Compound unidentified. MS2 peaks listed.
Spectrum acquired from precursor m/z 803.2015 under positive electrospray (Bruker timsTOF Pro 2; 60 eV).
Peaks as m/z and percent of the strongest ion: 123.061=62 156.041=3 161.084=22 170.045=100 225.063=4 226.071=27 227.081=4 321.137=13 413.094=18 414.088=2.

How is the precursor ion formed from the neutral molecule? [2M+Na]+. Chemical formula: C19H19FN2O4S. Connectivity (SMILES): COc1ccc(-c2noc(C(C)S(=O)(=O)Cc3ccc(F)cc3C)n2)cc1. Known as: 5-{1-[(4-fluoro-2-methylphenyl)methanesulfonyl]ethyl}-3-(4-methoxyphenyl)-1,2,4-oxadiazole.
